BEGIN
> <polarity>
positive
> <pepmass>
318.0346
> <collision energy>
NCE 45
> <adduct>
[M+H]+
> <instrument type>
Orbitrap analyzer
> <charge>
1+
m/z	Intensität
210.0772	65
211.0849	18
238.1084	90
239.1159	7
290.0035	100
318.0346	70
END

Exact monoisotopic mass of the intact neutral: 317.0276. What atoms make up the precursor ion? C13H13BrN5+. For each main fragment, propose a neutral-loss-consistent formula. 290.0035 C11H9BrN5+; 239.1159 C13H13N5+; 238.1084 C13H12N5+; 211.0849 C11H9N5+; 210.0772 C11H8N5+. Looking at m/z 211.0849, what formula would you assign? C11H9N5+. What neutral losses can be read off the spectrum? C2H4 (ethylene) to 290.0035; Br (a bromine radical) to 239.1159; BrH (hydrogen bromide) to 238.1084. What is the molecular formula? C13H12BrN5. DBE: 10. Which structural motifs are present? aniline nitrogen, benzene ring, imidazole, pyrimidine, aryl bromide. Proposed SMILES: CCn1cnc2c(Nc3cccc(Br)c3)ncnc21.
